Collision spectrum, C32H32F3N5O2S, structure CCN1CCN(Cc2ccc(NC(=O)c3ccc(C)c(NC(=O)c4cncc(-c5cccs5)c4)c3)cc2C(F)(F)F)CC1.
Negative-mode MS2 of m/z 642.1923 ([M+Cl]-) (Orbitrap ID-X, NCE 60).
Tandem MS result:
+++ [above 30% of base peak]: [445.1842, 332.0768, 160.0227 [C9H6NS-]]
++ [5-30%]: [324.0568, 292.0669, 275.0644, 132.0455 [C8H6NO-]]
+ [below 5%]: [136.0404]
